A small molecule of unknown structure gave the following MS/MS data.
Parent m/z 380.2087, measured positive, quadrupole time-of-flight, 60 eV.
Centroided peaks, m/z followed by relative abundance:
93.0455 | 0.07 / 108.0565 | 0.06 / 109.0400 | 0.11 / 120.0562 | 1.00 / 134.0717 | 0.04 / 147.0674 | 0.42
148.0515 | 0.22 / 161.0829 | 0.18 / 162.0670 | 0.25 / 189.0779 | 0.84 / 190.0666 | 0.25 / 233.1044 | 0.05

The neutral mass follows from [M+H]+ as 380.2087 - 1.0073 = 379.2014 Da.
Even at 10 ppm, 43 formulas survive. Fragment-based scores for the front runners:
C18H26FN5O3 -1.4 ppm, 93%
C21H25N5O2 +1.6 ppm, 100%
C16H26ClN9 +3.8 ppm, 93%
C16H23F2N9 -8.0 ppm, 93%
C19H24F3N5 +8.0 ppm, 93%
On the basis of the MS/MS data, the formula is C21H25N5O2 (+1.6 ppm; 12 rings and double bonds).
Key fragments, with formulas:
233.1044 C11H13N4O2+, loss of C10H13N
189.0779 C9H9N4O+, loss of C12H17NO
162.0670 C8H8N3O+, loss of C13H18N2O
161.0829 C8H9N4+, loss of C13H17NO2
148.0515 C7H6N3O+, loss of C14H20N2O
147.0674 C7H7N4+, loss of C14H19NO2
120.0562 C6H6N3+, loss of C15H20N2O2
109.0400 C5H5N2O+, loss of C16H21N3O
93.0455 C5H5N2+, loss of C16H21N3O2
Likely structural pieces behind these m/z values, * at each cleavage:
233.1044 *CCN(*)C(=O)c1nc(-c2cnn(C)c2)oc1C
162.0670 *c1nc(-c2cnn(C)c2)oc1C
109.0400 *C(=O)N1CCNCC1*
Final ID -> CCc1ccc(C2CNCCN2C(=O)c2nc(-c3cnn(C)c3)oc2C)cc1 | C21H25N5O2
